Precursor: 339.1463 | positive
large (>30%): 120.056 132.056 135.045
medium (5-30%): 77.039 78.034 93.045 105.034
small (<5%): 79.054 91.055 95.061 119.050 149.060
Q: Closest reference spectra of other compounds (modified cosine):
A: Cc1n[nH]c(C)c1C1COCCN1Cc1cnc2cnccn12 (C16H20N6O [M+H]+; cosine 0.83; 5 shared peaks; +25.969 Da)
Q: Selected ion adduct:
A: [M+H]+
Q: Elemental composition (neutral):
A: C18H18N4O3
Q: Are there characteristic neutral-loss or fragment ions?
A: 135.045 = methylenedioxybenzyl or methoxybenzoyl, 91.055 = benzyl/tropylium, 77.039 = phenyl
Q: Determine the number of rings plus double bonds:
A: 12
Q: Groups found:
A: amide, benzene ring, pyridine
Q: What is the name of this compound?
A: 3-(1,3-dioxaindan-5-yl)-N-methyl-N-({[1,2,4]triazolo[4,3-a]pyridin-3-yl}methyl)propanamide
Q: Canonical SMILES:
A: CN(Cc1nnc2ccccn12)C(=O)CCc1ccc2c(c1)OCO2
Q: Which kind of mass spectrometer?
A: Bruker timsTOF Pro 2
Q: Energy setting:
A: 60 eV
Q: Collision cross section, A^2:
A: 167.2
